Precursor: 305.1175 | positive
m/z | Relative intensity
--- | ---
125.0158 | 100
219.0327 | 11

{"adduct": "[M+H]+", "formula": "C15H17ClN4O", "diagnostic_ions": "125.0158 = chlorobenzyl", "smiles": "O=C(c1cnn(Cc2ccccc2Cl)c1)N1CCNCC1", "name": "1-{1-[(2-chlorophenyl)methyl]-1H-pyrazole-4-carbonyl}piperazine", "instrument": "Bruker timsTOF Pro 2", "collision_energy": "40 eV"}
